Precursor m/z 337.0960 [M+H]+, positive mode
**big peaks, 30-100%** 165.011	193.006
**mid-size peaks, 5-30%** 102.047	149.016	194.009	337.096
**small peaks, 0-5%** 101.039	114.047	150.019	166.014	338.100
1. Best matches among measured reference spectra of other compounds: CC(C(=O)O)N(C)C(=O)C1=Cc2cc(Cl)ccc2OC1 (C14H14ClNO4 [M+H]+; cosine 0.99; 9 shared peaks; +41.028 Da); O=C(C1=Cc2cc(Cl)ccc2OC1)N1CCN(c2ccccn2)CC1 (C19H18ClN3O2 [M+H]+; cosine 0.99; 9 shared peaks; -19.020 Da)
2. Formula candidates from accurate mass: C10H20F3N2O3PS (+0.9 ppm), C16H17ClN2O4 (+3.1 ppm), C11H17FN4O5S (-4.9 ppm), C16H17ClF4O (-5.0 ppm); 98 CHNOPSFCl formulas within 10 ppm
3. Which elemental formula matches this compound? C16H17ClN2O4
4. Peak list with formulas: 193.006 C10H6ClO2+, 165.011 C9H6ClO+, 149.016 C9H6Cl+, 114.047 C9H6+, 102.047 C8H6+, 101.039 C8H5+
5. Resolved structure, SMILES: CNC(=O)C1CN(C(=O)C2=Cc3cc(Cl)ccc3OC2)CCO1
6. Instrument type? Bruker timsTOF Pro 2
7. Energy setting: stepped 20/40/60 eV
8. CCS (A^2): 178.1
